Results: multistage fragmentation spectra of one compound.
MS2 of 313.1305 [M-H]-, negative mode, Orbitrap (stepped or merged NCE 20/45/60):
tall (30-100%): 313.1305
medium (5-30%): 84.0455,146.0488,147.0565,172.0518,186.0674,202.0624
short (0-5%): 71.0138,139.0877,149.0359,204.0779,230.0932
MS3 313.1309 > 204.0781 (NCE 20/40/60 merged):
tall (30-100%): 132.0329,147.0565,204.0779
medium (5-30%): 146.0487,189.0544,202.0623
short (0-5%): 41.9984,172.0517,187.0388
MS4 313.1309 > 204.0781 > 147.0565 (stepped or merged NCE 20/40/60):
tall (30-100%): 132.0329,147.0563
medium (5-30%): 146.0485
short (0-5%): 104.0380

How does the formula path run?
C16H17N4O3- -(C6H7NO)-> C10H10N3O2- -(C2H3NO)-> C8H7N2O-
FORMULA: C16H18N4O3
SMILES: CCc1nocc1CN(C)C(=O)c1ccc2[nH]c(=O)n(C)c2c1
NAME: N-[(3-ethyl-1,2-oxazol-4-yl)methyl]-N,3-dimethyl-2-oxo-2,3-dihydro-1H-1,3-benzodiazole-5-carboxamide
